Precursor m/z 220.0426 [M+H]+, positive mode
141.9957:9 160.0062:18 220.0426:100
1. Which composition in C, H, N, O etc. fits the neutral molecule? C11H9NO2S
2. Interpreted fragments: 141.9957 C5H4NO2S+
3. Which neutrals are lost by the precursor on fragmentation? C6H6 (benzene) to 141.9957
4. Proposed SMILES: O=C(O)c1cnc(Cc2ccccc2)s1
5. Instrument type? Orbitrap ID-X
6. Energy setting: NCE 20
